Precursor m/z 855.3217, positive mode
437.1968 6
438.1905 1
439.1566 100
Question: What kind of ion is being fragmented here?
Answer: [2M+Na]+
Question: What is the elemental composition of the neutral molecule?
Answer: C24H24N4OS
Question: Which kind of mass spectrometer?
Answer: Bruker timsTOF Pro 2
Question: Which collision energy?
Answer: stepped 20/40/60 eV
Question: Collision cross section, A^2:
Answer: 270.7
